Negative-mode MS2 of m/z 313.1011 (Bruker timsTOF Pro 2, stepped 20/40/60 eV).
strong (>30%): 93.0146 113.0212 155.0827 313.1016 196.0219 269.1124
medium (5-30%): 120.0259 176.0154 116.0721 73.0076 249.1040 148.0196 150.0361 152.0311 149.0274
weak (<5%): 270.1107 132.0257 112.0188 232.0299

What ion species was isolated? [M-H]-. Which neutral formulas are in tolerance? C14H16F2N2O4 (+1.8 ppm), C18H19O3P (+3.8 ppm), C12H16ClFN6O (+8.2 ppm), C12H24ClFN2S2 (+9.6 ppm); 53 CHNOPSFCl formulas within 10 ppm. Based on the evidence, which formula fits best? C14H16F2N2O4. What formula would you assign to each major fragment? 155.0827 C7H11N2O2-; 113.0212 C6H3F2-; 93.0146 C6H2F-. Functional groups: carboxylic acid, amide, benzene ring, aryl fluoride. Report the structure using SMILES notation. CC(C)N(CC(=O)O)C(=O)CNC(=O)c1ccc(F)cc1F.
